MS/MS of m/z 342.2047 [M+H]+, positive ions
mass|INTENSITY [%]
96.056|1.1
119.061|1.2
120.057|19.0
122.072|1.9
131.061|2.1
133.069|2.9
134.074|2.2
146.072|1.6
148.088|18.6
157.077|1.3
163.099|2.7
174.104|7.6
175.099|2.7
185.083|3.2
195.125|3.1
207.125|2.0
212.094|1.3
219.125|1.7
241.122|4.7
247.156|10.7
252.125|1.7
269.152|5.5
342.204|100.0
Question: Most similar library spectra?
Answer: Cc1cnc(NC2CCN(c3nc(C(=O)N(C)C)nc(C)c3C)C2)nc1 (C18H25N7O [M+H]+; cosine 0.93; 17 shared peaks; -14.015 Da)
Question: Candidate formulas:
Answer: C17H23N7O (+3.0 ppm), C15H33Cl2N3O (-7.8 ppm), C11H28ClN7O3 (+9.4 ppm); 31 CHNOPSFCl formulas within 10 ppm
Question: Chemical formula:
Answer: C17H23N7O
Question: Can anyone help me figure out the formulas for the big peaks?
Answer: 269.152 C14H17N6+, 247.156 C13H19N4O+, 174.104 C10H12N3+, 148.088 C8H10N3+, 120.057 C6H6N3+
Question: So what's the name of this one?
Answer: N,N,4,5-tetramethyl-6-[(3R)-3-[(pyrimidin-2-yl)amino]pyrrolidin-1-yl]pyrimidine-2-carboxamide
Question: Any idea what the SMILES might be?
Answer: Cc1nc(C(=O)N(C)C)nc(N2CCC(Nc3ncccn3)C2)c1C
Question: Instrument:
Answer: Bruker timsTOF Pro 2
Question: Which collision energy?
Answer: 20/40/60 eV combined
Question: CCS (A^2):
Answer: 180.0
